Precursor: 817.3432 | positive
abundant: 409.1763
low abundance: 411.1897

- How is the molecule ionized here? [2M+H]+
- Top-ranked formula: C23H24N2O5
- Instrument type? Bruker timsTOF Pro 2
- Energy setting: 20 eV
- Collision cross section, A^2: 291.8
